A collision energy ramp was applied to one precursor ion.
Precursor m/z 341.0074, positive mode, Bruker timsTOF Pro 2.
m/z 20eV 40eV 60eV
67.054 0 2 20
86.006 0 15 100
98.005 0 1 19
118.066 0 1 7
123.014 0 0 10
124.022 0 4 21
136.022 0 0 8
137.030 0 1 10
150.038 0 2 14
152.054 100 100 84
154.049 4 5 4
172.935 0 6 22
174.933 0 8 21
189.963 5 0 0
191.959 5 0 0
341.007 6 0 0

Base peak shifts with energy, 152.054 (C8H10NS+) first, then 86.006 (C3H4NS+) at the top of the ramp.
- Which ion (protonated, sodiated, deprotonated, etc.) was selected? [M+H]+
- Major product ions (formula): 172.935 C4H2BrN2O+; 152.054 C8H10NS+; 150.038 C8H8NS+; 137.030 C7H7NS+; 124.022 C6H6NS+; 98.005 C4H4NS+; 86.006 C3H4NS+; 67.054 C5H7+
- Neutral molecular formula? C12H13BrN4OS
- Report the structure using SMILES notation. O=C(NC1(c2nccs2)CCCC1)c1[nH]ncc1Br
